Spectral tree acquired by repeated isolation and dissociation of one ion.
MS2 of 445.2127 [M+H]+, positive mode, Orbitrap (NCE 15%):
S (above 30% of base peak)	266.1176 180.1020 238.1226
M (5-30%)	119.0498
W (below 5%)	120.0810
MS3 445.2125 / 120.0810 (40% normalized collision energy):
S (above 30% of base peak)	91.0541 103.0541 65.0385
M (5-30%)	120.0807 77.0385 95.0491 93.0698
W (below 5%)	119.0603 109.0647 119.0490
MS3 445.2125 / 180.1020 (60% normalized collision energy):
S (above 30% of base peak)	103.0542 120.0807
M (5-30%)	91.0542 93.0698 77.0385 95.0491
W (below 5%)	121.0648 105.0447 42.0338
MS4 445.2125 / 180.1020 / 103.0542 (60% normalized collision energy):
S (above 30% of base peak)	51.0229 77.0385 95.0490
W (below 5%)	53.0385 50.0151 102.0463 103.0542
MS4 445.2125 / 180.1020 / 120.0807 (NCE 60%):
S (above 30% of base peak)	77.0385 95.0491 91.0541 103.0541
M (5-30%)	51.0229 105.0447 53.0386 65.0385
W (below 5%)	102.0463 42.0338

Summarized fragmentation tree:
C27H29N2O4+, minus C19H19NO4 gives C8H10N+
C27H29N2O4+, minus C17H15NO2 gives C10H14NO2+, minus C2H7NO2 gives C8H7+
C27H29N2O4+, minus C17H15NO2 gives C10H14NO2+, minus C2H4O2 gives C8H10N+
1. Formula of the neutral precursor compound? C27H28N2O4
2. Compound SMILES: COC(=O)C(Cc1ccccc1)NC(=O)C(Cc1ccccc1)NC(=O)c1ccc(C)cc1
